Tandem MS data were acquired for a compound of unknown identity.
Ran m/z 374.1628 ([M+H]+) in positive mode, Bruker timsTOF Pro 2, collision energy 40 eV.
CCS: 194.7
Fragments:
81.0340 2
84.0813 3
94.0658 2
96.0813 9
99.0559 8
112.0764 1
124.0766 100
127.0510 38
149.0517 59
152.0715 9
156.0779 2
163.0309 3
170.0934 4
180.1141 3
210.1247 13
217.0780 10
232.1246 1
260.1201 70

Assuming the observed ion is [M+H]+, M is 374.1628 - 1.0073 = 373.1555 Da.
Of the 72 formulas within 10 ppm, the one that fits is C18H20FN5O3 (+1.4 ppm, RDBE 11).
Identify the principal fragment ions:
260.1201 C14H15FN3O+, loss of C4H6N2O2
217.0780 C12H10FN2O+, loss of C6H11N3O2
149.0517 C8H6FN2+, loss of C10H15N3O3
99.0559 C4H7N2O+, loss of C14H14FN3O2
96.0813 C6H10N+, loss of C12H11FN4O3
84.0813 C5H10N+, loss of C13H11FN4O3; tetrahydropyridinium (piperidine type)
The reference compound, O=C(CN1CCCC(c2nc(-c3ccc(F)cc3)no2)C1)N1CCNC1=O, has the formula C18H20FN5O3.
